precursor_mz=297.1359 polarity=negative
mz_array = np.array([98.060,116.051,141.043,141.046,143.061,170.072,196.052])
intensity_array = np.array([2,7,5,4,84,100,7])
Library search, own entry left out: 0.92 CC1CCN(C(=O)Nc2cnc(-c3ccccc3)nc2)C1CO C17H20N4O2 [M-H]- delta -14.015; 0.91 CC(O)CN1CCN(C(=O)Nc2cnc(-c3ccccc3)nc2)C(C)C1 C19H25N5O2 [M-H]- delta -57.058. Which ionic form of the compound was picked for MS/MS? [M-H]-. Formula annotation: C16H18N4O2. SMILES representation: O=C(Nc1cnc(-c2ccccc2)nc1)N1CCC(CO)C1. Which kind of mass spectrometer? Bruker timsTOF Pro 2. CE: 60 eV. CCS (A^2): 174.7.
